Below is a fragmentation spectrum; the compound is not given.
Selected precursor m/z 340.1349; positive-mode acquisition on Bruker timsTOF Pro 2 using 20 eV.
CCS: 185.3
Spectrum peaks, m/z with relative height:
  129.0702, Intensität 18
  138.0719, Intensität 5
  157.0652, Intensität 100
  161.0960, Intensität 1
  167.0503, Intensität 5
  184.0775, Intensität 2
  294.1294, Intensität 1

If [M+H]+ is correct, the neutral compound is 340.1349 - 1.0073 = 339.1276 Da.
Formula: C20H18FNO3, +1.6 ppm, RDBE 12 (one of 57 candidates at 10 ppm).
Fragment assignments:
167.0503 C9H8FO2+, loss of C11H11NO
157.0652 C11H9O+, loss of C9H10FNO2
138.0719 C8H9FN+, loss of C12H10O3
129.0702 C10H9+, loss of C10H10FNO3
Bond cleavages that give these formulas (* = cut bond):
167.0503 *C(C(=O)O)c1ccc(F)c(C)c1
157.0652 *C(=O)C1C2Cc3ccccc3C21
138.0719 *NC(*)c1ccc(F)c(C)c1
129.0702 *C1C2Cc3ccccc3C12
The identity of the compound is c1c(C(NC(=O)C2C3Cc4ccccc4C32)C(=O)O)ccc(F)c1C, formula C20H18FNO3.
